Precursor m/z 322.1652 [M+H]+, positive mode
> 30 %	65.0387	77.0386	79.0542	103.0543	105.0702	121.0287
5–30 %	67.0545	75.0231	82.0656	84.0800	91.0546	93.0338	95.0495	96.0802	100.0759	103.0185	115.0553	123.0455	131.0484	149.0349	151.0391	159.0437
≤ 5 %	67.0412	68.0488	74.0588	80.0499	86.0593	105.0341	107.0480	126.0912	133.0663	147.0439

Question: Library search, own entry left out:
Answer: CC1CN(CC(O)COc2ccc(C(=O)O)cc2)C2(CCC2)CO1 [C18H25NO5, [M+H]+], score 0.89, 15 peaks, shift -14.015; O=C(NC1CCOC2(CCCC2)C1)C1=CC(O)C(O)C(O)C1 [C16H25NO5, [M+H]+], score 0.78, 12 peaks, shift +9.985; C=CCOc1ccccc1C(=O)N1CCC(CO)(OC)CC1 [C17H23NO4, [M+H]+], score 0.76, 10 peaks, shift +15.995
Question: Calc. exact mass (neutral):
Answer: 321.1576
Question: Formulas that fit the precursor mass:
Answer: C17H23NO5 (+0.9 ppm), C15H22F3NO3 (+8.5 ppm), C17H24ClN3O (-8.9 ppm); 28 CHNOPSFCl formulas within 10 ppm
Question: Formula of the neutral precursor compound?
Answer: C17H23NO5
Question: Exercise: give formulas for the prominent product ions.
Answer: 151.0391 C8H7O3+; 121.0287 C7H5O2+; 105.0702 C8H9+; 103.0543 C8H7+; 93.0338 C6H5O+; 79.0542 C6H7+; 77.0386 C6H5+; 65.0387 C5H5+
Question: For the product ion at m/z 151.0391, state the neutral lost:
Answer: C9H17NO2
Question: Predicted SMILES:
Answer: N1(CC(O)COc2ccc(C(=O)O)cc2)CCOCC12CCC2
Question: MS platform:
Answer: Bruker timsTOF Pro 2
Question: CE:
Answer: 60 eV
Question: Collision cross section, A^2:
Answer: 178.4
